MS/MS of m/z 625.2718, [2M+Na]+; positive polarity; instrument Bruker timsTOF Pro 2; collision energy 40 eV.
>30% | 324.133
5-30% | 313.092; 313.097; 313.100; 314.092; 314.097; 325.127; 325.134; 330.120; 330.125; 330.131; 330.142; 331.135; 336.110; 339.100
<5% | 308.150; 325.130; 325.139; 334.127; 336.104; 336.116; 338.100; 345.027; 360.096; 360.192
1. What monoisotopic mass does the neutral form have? 301.1426
2. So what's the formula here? C16H19N3O3
3. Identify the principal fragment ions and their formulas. 324.133 C16H19N3NaO3+
